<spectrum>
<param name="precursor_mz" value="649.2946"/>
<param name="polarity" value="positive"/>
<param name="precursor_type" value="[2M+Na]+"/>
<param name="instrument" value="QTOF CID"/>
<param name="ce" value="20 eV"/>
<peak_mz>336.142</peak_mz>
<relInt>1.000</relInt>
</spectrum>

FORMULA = C15H23NO6
FRAGMENTS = 336.142 C15H23NNaO6+
